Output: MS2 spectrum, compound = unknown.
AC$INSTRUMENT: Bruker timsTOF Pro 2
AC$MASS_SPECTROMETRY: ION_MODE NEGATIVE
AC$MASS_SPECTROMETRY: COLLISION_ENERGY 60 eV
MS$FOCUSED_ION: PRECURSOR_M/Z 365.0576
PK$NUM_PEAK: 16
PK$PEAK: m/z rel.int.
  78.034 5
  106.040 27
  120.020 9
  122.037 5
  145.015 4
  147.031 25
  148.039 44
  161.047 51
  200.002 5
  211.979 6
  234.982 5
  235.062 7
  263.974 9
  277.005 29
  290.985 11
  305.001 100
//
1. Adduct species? [M-H]-
2. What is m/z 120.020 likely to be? C5H2N3O-
3. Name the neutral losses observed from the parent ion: C4H8O2 (C4H8O2) to 277.005
4. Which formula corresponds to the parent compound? C16H16Cl2N4O2
5. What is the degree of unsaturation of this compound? 10
6. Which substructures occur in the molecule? methoxy; aniline nitrogen; benzene ring; pyrimidine; aryl chloride
7. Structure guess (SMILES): COCCC(Nc1ncnc2onc(C)c12)c1ccc(Cl)c(Cl)c1
